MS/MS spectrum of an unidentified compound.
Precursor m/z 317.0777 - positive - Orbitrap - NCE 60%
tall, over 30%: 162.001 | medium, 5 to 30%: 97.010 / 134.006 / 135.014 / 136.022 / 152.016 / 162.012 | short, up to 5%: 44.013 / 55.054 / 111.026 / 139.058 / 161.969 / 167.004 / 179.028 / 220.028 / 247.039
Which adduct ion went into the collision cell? [M+H]+
Determine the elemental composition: C16H16N2OS2
Give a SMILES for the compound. CC(C)(CNC(=O)c1ccc2ncsc2c1)c1ccsc1
